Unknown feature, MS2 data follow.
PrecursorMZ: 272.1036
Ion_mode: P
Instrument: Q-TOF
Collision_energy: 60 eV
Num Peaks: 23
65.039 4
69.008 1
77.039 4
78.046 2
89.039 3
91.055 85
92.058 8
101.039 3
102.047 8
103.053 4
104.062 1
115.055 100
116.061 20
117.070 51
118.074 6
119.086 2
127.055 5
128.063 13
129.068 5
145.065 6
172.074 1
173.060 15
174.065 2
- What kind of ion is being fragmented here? [M+H]+
- Which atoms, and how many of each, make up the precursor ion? C14H14N3O3+
- Label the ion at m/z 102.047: C8H6+
- what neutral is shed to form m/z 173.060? C3H5N3O
- MolecularFormula: C14H13N3O3
- Which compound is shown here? 3,5-dimethyl-N-(4-methyl-1,2,5-oxadiazol-3-yl)-1-benzofuran-2-carboxamide
- Enter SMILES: Cc1ccc2oc(C(=O)Nc3nonc3C)c(C)c2c1
